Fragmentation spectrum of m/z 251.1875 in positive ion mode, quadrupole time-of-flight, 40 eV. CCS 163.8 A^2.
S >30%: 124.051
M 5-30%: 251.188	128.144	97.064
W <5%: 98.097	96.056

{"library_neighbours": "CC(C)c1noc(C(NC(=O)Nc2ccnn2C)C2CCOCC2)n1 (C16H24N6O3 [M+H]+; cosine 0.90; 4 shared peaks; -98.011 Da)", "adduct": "[M+H]+", "formula": "C13H22N4O", "smiles": "CC1CCN(C(=O)Cc2cnnn2C)CC1(C)C"}
